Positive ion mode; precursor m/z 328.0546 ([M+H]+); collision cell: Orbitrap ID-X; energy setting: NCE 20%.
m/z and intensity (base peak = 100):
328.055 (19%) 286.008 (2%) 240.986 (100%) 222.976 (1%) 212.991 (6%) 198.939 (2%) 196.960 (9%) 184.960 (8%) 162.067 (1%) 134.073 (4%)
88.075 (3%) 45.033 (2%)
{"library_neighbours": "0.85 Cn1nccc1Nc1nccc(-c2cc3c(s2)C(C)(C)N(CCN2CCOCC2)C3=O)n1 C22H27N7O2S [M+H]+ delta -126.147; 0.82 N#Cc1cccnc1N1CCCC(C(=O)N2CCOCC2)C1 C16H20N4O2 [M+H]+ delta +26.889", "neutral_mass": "327.0470", "formula": "C14H18BrNO3", "precursor_ion": "C14H19BrNO3+", "fragments": "240.986 C10H10BrO2+; 212.991 C9H10BrO+; 196.960 C8H6BrO+; 184.960 C7H6BrO+; 134.073 C9H10O+", "neutral_losses": "C4H9NO (morpholine) to 240.986", "smiles": "CCCOc1ccc(Br)cc1C(=O)N1CCOCC1"}
